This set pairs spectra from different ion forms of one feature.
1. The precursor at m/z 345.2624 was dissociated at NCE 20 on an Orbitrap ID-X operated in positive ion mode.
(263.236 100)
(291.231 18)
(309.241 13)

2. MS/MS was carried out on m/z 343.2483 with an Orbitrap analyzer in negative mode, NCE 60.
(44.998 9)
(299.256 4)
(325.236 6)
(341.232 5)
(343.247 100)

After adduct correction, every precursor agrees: 344.2551 from 345.2624 as [M+H]+; 344.2556 from 343.2483 as [M-H]-.
{"formula": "C19H36O5", "fragments": "from the [M+H]+ precursor, 309.241 C19H33O3+; 291.231 C19H31O2+; 263.236 C18H31O+", "class": "Lipids and lipid-like molecules > Fatty Acyls > Fatty acids and conjugates", "smiles": "C(=O)(O)C(C)(C)CCCCCC(O)CCCCCC(C)(C)C(=O)O", "name": "bempedoic acid"}
